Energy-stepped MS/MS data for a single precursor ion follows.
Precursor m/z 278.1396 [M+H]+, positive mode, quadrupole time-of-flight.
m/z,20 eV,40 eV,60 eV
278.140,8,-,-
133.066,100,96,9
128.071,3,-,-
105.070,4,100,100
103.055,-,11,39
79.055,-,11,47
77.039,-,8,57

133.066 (C9H9O+) is most intense at low collision energy but is overtaken by 105.070 (C8H9+) at high collision energy.
{"fragments": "133.066 C9H9O+, 105.070 C8H9+, 103.055 C8H7+, 77.039 C6H5+", "formula": "C15H19NO4", "smiles": "Cc1cc(C)cc(C(=O)N2CCOC(CC(=O)O)C2)c1"}
